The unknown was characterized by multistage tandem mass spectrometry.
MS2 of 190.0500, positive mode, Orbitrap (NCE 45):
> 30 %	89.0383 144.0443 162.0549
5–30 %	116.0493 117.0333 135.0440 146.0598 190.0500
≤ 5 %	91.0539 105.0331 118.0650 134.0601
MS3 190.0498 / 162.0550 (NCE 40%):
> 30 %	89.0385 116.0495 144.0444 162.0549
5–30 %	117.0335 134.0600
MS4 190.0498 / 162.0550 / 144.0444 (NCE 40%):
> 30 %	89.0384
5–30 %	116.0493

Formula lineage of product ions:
C10H8NO3+, minus CO gives C9H8NO2+, minus H2O gives C9H6NO+
Adduct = [M+H]+
Formula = C10H7NO3
Smiles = O=C(O)c1cc2ccccc2c(=O)[nH]1
